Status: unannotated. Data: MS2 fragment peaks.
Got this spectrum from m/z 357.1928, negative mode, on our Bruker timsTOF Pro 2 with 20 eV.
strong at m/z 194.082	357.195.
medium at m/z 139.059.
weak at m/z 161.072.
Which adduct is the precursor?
[M-H]-
Main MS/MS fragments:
194.082 C10H12NO3-; 161.072 C9H9N2O-
Give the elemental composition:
C19H26N4O3
Substructure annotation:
amide, lactam, pyrazole
Structure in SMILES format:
Cc1c(C2C(C(=O)NCC3=CCCOC3)CC(=O)N2C2CC2)cnn1C
